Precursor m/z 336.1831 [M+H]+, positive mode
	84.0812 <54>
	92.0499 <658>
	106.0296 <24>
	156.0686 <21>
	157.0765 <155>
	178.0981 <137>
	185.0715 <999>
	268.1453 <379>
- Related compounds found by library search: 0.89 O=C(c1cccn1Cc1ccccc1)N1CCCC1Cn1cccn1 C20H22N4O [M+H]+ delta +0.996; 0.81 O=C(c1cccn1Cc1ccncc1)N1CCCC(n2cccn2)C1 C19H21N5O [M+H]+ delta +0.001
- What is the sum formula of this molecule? C19H21N5O
- What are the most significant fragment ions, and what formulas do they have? 268.1453 C16H18N3O+; 185.0715 C11H9N2O+; 178.0981 C9H12N3O+; 157.0765 C10H9N2+; 92.0499 C6H6N+
- What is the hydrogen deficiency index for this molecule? 12
- Substructures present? amide, pyridine, pyrrolidine, pyrazole
- Connectivity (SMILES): O=C(c1cccn1Cc1cccnc1)N1CCCC1Cn1cccn1
- MS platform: Bruker timsTOF Pro 2
- Collision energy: 40 eV
- CCS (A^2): 170.3
